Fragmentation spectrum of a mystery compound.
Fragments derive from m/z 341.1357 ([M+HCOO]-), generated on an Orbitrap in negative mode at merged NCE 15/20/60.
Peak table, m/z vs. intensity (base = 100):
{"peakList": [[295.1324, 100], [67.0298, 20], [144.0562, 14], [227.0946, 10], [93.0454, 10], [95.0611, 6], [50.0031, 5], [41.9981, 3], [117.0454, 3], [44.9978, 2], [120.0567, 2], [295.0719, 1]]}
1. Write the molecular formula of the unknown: C15H16N6O
2. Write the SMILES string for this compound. CCc1cc(C(=O)NCc2cccnc2-n2ccnc2)n[nH]1
